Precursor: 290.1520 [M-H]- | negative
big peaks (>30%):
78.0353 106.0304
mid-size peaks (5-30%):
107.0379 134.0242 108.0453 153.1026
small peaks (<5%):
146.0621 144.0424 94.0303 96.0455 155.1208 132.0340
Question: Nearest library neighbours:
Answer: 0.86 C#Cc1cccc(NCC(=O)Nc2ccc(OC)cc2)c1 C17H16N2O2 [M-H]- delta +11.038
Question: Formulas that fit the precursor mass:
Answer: C15H21N3O3 (+3.4 ppm), C15H21F4N (-6.0 ppm), C8H18FN9O2 (+8.7 ppm), C10H19F2N7O (-9.1 ppm), C12H22F5NO (-9.9 ppm); 16 CHNOPSFCl formulas within 10 ppm
Question: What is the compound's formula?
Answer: C15H21N3O3
Question: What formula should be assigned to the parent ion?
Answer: C15H20N3O3-
Question: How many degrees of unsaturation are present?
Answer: 7
Question: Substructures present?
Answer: amide; pyridine; piperidine
Question: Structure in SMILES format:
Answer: c1cc(O)cnc1CC(=O)N1CCCCC1CNC(C)=O
Question: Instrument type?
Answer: Bruker timsTOF Pro 2
Question: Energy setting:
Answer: 60 eV
Question: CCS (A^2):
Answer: 169.2
